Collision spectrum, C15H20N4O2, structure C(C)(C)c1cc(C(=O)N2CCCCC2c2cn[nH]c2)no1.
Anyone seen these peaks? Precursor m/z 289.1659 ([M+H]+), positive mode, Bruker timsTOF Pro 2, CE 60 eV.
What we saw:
(81.045 : 100); (138.055 : 59); (93.058 : 45); (80.050 : 44); (107.061 : 36); (94.065 : 25); (95.061 : 19); (121.077 : 18); (108.080 : 14); (119.060 : 14); (135.093 : 14); (77.038 : 12); (93.055 : 12); (91.055 : 12); (120.068 : 9); (65.038 : 9)
Ion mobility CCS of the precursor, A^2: 170.1
